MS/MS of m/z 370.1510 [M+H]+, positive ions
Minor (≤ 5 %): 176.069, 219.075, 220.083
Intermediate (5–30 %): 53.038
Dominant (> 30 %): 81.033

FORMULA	C18H19N5O4
FRAGMENTS	81.033 C5H5O+; 53.038 C4H5+
GROUPS	ketone, furan, imidazole, pyrimidine
SMILES	CC(=O)C(C)n1c(=O)c2c(nc3n(Cc4ccco4)c(C)cn23)n(C)c1=O
INSTRUMENT	Orbitrap ID-X
COLLISION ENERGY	NCE 60%
